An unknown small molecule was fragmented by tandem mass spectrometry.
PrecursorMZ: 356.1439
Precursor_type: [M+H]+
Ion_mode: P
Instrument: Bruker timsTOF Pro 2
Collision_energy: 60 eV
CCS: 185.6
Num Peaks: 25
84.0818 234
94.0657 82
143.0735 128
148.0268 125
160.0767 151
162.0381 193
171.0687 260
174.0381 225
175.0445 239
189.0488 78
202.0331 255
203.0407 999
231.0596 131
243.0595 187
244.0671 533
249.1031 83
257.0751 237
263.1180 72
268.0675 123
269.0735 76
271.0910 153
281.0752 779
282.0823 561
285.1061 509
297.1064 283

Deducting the [M+H]+ adduct from the precursor gives 356.1439 - 1.0073 = 355.1366 Da.
A 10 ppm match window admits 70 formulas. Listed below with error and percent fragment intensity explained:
C19H21N3O2S +3.3 ppm, 99%
C11H17N9O5 +3.8 ppm, 98%
C9H19F2N9O2S +4.4 ppm, 96%
Most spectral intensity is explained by C19H21N3O2S; it sits at +3.3 ppm with RDBE 11.
Fragment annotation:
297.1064 C17H17N2OS+, loss of C2H5NO
285.1061 C16H17N2OS+, loss of C3H5NO
282.0823 C16H14N2OS+, loss of C3H8NO
281.0752 C16H13N2OS+, loss of C3H9NO
257.0751 C14H13N2OS+, loss of C5H9NO
244.0671 C13H12N2OS+, loss of C6H10NO
175.0445 C10H9NS+, loss of C9H13N2O2
174.0381 C10H8NS+, loss of C9H14N2O2
84.0818 C5H10N+, loss of C14H12N2O2S; tetrahydropyridinium (piperidine type)
Fragment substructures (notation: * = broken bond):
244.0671 *C(*)c1nc(-c2ccc3c(c2)CCC(=O)N3)cs1
84.0818 *C1CCCN(*)C1
Name: 6-[2-(1-acetylpiperidin-3-yl)-1,3-thiazol-4-yl]-1,2,3,4-tetrahydroquinolin-2-one; Formula: C19H21N3O2S; SMILES: CC(=O)N1CCCC(c2nc(-c3ccc4c(c3)CCC(=O)N4)cs2)C1
